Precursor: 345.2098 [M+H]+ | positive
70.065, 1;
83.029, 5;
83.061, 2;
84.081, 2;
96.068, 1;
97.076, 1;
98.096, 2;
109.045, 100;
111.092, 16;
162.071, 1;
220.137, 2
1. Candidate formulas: C18H30ClFN2O (-1.6 ppm), C19H28N4S (-2.7 ppm), C19H25FN4O (+3.7 ppm), C15H30F2O6 (+4.3 ppm); 29 CHNOPSFCl formulas within 10 ppm
2. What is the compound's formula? C19H25FN4O
3. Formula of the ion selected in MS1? C19H26FN4O+
4. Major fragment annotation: 111.092 C6H11N2+, 109.045 C7H6F+
5. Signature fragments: 109.045 = fluorobenzyl
6. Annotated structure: CC1CN(Cc2ccc(F)cc2)CCN1C(C)c1nc(C2CC2)no1
7. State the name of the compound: 1-[1-(3-cyclopropyl-1,2,4-oxadiazol-5-yl)ethyl]-4-[(4-fluorophenyl)methyl]-2-methylpiperazine
8. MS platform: Bruker timsTOF Pro 2
9. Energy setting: 60 eV
10. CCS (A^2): 181.6
